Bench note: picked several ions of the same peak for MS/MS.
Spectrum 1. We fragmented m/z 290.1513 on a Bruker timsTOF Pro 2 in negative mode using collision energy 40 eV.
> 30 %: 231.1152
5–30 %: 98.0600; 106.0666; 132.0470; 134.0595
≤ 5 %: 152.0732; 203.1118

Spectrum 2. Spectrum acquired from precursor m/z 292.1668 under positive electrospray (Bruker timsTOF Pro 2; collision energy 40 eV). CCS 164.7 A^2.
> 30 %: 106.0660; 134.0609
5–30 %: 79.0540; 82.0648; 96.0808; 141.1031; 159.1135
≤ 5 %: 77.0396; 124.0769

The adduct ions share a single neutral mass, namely 291.1586 from 290.1513 as [M-H]-, 291.1595 from 292.1668 as [M+H]+.
1. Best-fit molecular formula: C15H21N3O3
2. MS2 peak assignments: from the [M+H]+ precursor, 159.1135 C7H15N2O2+; 134.0609 C8H8NO+; 106.0660 C7H8N+; 96.0808 C6H10N+; 79.0540 C6H7+
3. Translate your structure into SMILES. NC(=O)CC1(O)CCCN(C(=O)c2cc[nH]c2C2CC2)C1
4. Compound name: 2-[1-(2-cyclopropyl-1H-pyrrole-3-carbonyl)-3-hydroxypiperidin-3-yl]acetamide
